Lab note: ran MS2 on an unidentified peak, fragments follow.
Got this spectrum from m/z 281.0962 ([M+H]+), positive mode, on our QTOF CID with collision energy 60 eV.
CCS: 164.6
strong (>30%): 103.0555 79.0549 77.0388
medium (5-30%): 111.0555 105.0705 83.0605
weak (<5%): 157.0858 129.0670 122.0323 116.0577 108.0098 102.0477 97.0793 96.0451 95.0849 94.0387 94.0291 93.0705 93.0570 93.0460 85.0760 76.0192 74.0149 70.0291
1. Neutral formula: C13H16N2O3S
2. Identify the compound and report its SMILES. CCc1ccccc1S(=O)(=O)NCCc1cnoc1
